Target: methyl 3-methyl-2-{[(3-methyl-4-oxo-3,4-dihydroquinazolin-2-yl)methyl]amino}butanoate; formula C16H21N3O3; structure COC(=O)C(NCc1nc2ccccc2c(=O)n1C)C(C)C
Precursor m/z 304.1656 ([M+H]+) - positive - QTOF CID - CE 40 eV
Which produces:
84.0810	339
86.0965	34
116.1078	261
120.0452	106
130.0299	25
132.0451	23
161.0718	999
244.1449	35
